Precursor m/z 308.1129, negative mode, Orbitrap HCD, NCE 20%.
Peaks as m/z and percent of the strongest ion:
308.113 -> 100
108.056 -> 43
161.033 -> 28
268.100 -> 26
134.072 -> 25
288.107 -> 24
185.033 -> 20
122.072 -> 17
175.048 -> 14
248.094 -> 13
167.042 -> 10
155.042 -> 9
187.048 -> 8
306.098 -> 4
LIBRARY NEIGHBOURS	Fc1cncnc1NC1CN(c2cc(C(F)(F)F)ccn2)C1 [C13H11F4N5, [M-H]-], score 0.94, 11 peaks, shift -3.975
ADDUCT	[M-H]-
FORMULA	C14H14F3N5
FRAGMENTS	268.100 C14H11FN5-; 161.033 C6H4F3N2-; 108.056 C5H6N3-
RDBE	9
GROUPS	pyridine; pyrimidine; trifluoromethyl
SMILES	Cc1cc(NC2CN(c3cc(C(F)(F)F)ccn3)C2)ncn1
